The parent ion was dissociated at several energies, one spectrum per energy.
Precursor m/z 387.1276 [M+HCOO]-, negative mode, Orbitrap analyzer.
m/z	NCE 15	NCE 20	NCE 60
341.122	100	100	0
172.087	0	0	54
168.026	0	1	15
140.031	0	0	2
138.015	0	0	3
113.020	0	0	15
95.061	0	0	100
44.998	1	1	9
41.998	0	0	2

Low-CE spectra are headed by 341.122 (C18H15F2N4O-); high-CE spectra are headed by 95.061 (C5H7N2-).
Candidate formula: C18H16F2N4O. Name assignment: N-[(3,5-DIFLUOROPHENYL)METHYL]-6-(3,5-DIMETHYL-1H-PYRAZOL-1-YL)PYRIDINE-3-CARBOXAMIDE. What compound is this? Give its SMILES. Cc1cc(C)n(-c2ccc(C(=O)NCc3cc(F)cc(F)c3)cn2)n1.
